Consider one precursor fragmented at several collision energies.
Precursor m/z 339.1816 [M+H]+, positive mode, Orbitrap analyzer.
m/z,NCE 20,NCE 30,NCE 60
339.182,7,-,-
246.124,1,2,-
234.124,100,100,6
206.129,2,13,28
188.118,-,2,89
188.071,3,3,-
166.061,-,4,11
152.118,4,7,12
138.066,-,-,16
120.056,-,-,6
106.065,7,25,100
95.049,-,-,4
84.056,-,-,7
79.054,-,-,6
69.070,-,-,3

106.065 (C7H8N+) becomes the base peak at high energy, while 234.124 (C12H16N3O2+) holds that role at low energy.
Q: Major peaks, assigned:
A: 234.124 C12H16N3O2+, 206.129 C11H16N3O+, 188.118 C11H14N3+, 166.061 C7H8N3O2+, 152.118 C8H14N3+, 138.066 C6H8N3O+, 106.065 C7H8N+
Q: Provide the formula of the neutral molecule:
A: C19H22N4O2
Q: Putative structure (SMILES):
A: O=C(Nc1cc(C2CCCC2)[nH]n1)C1CC(=O)N(c2ccccc2)C1
